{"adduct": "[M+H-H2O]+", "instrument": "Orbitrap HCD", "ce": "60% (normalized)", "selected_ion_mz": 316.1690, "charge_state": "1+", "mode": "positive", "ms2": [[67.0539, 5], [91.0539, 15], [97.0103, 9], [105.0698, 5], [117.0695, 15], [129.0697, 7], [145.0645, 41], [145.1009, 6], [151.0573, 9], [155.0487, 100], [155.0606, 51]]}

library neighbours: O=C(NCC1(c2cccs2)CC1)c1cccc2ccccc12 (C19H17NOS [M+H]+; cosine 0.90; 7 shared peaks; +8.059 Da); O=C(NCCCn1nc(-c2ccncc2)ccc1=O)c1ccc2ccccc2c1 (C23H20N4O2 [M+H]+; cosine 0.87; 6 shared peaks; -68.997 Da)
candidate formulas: C22H23NO2 (-1.8 ppm), C17H23F4NO (+2.1 ppm), C15H20FN7O (+2.9 ppm), C11H25F2N3O6 (+3.4 ppm); 16 CHNOPSFCl formulas within 5 ppm
formula: C22H23NO2
fragments: 155.0487 C11H7O+, 145.0645 C10H9O+, 91.0539 C7H7+
diagnostic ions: 91.0539 = benzyl/tropylium
rdbe: 12
groups: amide; alcohol; benzene ring
smiles: CC(O)(CCc1ccccc1)CNC(=O)c1cccc2ccccc12
